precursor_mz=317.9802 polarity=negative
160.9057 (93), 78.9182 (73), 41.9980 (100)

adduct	[M-H]-
formula	C11H14BrNO3S
fragments	41.9980 CNO-
smiles	O=C(NCC1(O)CCOCC1)c1cc(Br)cs1
instrument	Orbitrap ID-X
collision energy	60% (normalized)
